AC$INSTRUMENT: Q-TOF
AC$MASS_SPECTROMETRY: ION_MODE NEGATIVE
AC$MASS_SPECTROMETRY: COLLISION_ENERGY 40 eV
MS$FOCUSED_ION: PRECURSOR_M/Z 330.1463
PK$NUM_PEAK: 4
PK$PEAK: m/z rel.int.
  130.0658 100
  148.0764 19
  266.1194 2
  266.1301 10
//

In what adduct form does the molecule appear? [M+HCOO]-. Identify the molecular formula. C16H19N3O2. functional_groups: alcohol, urea, benzene ring. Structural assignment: c1ccc2c(c1)C(NC(=O)NCc1cccn1C)C(O)C2.
